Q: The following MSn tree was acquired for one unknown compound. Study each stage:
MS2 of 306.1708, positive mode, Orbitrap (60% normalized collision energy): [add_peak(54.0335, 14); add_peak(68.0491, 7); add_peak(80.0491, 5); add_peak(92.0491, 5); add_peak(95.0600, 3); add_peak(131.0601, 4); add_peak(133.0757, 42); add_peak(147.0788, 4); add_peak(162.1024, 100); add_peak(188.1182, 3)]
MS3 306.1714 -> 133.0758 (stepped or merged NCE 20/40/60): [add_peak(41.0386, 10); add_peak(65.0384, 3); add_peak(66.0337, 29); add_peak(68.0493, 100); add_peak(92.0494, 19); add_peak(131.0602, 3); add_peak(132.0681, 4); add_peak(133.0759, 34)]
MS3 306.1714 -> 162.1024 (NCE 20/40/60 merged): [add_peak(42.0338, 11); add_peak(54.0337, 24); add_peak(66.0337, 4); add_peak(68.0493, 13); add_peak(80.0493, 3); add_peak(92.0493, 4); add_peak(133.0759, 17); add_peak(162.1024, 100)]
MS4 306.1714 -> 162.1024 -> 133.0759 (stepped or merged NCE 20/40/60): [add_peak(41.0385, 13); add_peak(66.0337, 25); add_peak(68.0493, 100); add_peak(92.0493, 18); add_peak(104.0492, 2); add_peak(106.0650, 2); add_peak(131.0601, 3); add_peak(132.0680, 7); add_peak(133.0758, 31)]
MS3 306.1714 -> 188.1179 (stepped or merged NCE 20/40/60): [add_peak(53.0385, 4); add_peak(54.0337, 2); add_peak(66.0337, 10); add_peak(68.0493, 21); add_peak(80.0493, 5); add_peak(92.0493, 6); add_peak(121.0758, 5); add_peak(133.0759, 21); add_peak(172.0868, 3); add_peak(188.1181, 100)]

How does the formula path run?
C18H20N5+ -(C10H11N3)-> C8H9N2+
C18H20N5+ -(C9H8N2)-> C9H12N3+ -(CH3N)-> C8H9N2+
C18H20N5+ -(C7H6N2)-> C11H14N3+
Ionized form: [M+H]+. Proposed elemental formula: C18H19N5. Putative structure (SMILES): Cc1cc(N2CC(n3cnc4ccccc43)C2)nc(C2CC2)n1.
